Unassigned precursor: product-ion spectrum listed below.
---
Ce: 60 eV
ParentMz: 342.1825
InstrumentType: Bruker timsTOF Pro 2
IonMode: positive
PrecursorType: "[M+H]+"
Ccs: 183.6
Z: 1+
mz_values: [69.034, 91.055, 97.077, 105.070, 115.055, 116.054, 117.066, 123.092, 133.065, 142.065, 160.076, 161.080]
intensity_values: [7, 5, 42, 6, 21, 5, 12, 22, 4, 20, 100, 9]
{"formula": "C19H23N3O3", "smiles": "Cc1cc(C)n(C(C)CC(=O)N2CCc3cccc(C(=O)O)c3C2)n1"}
